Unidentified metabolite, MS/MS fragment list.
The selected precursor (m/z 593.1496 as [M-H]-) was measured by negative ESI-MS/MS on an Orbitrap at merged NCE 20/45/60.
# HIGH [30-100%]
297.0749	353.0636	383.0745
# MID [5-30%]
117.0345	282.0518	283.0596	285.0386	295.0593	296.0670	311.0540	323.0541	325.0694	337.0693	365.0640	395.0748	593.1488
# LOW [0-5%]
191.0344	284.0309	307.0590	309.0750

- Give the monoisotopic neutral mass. 594.1585
- Precursor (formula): C27H29O15-
- Annotate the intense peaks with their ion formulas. 383.0745 C20H15O8-; 325.0694 C18H13O6-; 297.0749 C17H13O5-
- Formula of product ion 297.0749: C17H13O5-
- Formula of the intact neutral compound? C27H30O15
- Degree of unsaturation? 13
- Class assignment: Flavonoid glycosides
- Classify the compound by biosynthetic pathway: Shikimates and Phenylpropanoids > Flavonoids
- What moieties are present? phenol; alcohol; benzene ring
- Propose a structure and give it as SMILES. O=c1cc(-c2ccc(O)cc2)oc2c(C3OC(CO)C(O)C(O)C3O)c(O)c(C3OC(CO)C(O)C(O)C3O)c(O)c12
- Name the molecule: Vicenin 2
